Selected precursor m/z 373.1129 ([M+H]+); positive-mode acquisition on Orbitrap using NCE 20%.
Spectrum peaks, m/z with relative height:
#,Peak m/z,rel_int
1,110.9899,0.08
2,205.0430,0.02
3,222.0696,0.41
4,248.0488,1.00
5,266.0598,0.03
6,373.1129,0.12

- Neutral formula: C18H17FN4O2S
- Proposed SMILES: O=C(NCc1cccc(F)c1)N1CCC(c2noc(-c3cccs3)n2)C1
